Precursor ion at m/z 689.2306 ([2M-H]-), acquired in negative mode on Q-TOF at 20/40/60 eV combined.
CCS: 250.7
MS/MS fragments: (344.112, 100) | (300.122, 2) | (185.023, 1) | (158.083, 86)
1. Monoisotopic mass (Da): 345.1188
2. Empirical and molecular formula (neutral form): C16H18F3NO4
3. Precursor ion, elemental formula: C32H35F6N2O8-
4. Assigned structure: O=C(O)CN(C(=O)Cc1ccccc1C(F)(F)F)C1CCOCC1
5. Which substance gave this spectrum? 2-[N-(oxan-4-yl)-2-[2-(trifluoromethyl)phenyl]acetamido]acetic acid
